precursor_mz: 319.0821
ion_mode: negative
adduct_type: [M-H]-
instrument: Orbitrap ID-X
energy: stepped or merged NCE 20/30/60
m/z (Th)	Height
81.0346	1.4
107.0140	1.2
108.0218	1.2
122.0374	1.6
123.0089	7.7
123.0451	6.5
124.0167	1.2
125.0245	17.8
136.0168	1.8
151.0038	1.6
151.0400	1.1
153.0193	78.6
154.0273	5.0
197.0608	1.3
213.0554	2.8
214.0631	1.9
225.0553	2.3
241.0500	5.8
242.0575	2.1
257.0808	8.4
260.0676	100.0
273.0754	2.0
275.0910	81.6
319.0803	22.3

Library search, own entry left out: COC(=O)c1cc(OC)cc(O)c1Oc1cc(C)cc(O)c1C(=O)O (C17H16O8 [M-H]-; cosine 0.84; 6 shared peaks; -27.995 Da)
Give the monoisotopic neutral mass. 320.0896
Based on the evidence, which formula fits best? C16H16O7
Formula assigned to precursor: C16H15O7-
What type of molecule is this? Benzenoids > Benzene and substituted derivatives > Diphenylethers
Elucidated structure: COc1cc(O)c(Oc2cc(C)cc(O)c2C(=O)O)c(CO)c1
Any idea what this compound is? barceloneic acid A
